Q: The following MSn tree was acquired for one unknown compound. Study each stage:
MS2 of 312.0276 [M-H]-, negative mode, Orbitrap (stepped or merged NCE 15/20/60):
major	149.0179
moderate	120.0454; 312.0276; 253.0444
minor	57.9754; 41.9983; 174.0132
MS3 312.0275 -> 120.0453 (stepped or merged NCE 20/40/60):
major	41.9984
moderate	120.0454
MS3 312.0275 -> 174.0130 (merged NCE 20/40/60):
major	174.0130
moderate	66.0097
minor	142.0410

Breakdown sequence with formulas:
C15H10N3OS2- -(C8H4N2S2)-> C7H6NO-
Formula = C15H11N3OS2
Name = N-(1,3-benzothiazol-2-yl)-N'-benzoylthiourea
Smiles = O=C(NC(=S)Nc1nc2ccccc2s1)c1ccccc1
